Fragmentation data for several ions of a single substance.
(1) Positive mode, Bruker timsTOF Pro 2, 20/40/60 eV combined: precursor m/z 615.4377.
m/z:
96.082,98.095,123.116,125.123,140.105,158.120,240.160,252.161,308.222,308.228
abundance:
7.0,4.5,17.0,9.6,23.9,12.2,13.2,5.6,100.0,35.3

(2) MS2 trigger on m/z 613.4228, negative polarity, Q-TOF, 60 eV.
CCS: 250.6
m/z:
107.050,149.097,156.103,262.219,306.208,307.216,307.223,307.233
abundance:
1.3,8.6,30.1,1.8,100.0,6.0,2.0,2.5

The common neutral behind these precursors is 307.2152 from 615.4377 as [2M+H]+, 307.2150 from 613.4228 as [2M-H]-.
Question: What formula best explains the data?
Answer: C18H29NO3
Question: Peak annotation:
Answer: from the [2M+H]+ precursor, 308.222 C18H30NO3+, 240.160 C13H22NO3+, 140.105 C8H14NO+, 123.116 C9H15+, 96.082 C6H10N+
Question: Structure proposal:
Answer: C1(C(=O)N2CCCC(CCC(=O)O)C2)C(C=C(C)C)C1(C)C
